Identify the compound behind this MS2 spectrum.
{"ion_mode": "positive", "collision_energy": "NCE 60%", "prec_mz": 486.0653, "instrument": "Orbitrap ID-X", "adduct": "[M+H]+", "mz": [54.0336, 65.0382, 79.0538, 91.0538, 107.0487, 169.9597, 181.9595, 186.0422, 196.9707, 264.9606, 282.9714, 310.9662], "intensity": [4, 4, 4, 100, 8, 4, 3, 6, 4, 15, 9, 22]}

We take [M+H]+, so the intact neutral weighs 486.0653 - 1.0073 = 485.0580 Da.
Allowing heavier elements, C22H20BrN3O5 fits at -1.3 ppm (RDBE 14).
So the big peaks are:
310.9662 C11H8BrN2O4+, loss of C11H13NO
282.9714 C10H8BrN2O3+, loss of C12H13NO2
264.9606 C10H6BrN2O2+, loss of C12H15NO3
91.0538 C7H7+, loss of C15H14BrN3O5; benzyl/tropylium
79.0538 C6H7+, loss of C16H14BrN3O5
Result: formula C22H20BrN3O5, SMILES CCOC(=O)c1nn(-c2cccc(Br)c2)c(=O)cc1OCC(=O)NCc1ccccc1
